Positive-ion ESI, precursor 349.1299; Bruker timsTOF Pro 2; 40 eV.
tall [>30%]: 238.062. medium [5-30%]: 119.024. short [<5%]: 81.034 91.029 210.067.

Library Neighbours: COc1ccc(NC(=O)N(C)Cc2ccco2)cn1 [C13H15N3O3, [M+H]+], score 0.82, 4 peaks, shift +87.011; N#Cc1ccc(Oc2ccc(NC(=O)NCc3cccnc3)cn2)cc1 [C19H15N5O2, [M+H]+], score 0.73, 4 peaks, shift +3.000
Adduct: [M+H]+
Neutral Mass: 348.1222
Candidate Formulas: C19H16N4O3 (+1.1 ppm), C11H26ClN2O6P (+2.7 ppm), C10H22ClFN4O6 (+4.1 ppm), C18H20O7 (+4.9 ppm), C14H22FN2O5P (-6.9 ppm); 89 CHNOPSFCl formulas within 10 ppm
Formula: C19H16N4O3
Fragments: 238.062 C13H8N3O2+, 119.024 C6H3N2O+, 81.034 C5H5O+
Groups: nitrile; urea; benzene ring; pyridine; furan
Smiles: CN(Cc1ccco1)C(=O)Nc1ccc(Oc2cccc(C#N)c2)nc1
Name: 1-[6-(3-cyanophenoxy)pyridin-3-yl]-3-[(furan-2-yl)methyl]-3-methylurea
